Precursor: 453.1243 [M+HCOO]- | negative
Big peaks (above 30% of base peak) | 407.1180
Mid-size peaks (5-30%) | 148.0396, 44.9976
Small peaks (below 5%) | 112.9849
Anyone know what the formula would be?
C21H20N4O3S
Molecular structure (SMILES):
O=C(Cn1c(=O)oc2ccccc21)NCCn1nc(-c2cccs2)cc1C1CC1
Instrument:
Orbitrap ID-X
Energy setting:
NCE 15%
